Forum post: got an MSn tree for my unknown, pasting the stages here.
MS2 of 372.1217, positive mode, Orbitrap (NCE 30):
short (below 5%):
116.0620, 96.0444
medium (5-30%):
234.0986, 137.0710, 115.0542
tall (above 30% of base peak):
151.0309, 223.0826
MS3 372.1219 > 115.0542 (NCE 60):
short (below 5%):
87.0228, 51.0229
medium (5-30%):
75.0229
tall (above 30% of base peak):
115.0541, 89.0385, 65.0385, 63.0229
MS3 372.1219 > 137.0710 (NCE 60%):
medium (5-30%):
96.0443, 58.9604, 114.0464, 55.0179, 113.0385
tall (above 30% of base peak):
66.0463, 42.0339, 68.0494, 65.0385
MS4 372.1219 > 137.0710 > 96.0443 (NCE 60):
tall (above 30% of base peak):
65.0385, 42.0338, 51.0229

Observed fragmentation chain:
C18H19ClN5O2+ -(C9H12ClN5O2)-> C9H7+
{"adduct": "[M+H]+", "formula": "C18H18ClN5O2", "smiles": "Cc1cc(Cn2nnc(C(=O)N3CCC3c3ccc(Cl)cc3)c2C)on1"}
